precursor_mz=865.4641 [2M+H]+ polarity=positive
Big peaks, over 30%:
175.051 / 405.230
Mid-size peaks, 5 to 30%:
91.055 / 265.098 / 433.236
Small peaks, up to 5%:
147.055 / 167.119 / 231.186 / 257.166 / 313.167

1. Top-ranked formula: C24H28N6O2
2. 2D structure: COc1ccc(C(=O)N2CCC3(CCN(Cc4ccccc4)C3)CC2)cc1-n1cnnn1
3. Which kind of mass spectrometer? Bruker timsTOF Pro 2
4. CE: 60 eV
5. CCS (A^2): 285.1
